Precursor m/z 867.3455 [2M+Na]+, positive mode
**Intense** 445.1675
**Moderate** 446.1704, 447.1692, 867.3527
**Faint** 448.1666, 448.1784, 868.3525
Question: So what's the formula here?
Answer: C23H26N4O2S
Question: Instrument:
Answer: Bruker timsTOF Pro 2
Question: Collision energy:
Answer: 20 eV
Question: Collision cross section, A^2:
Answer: 284.8
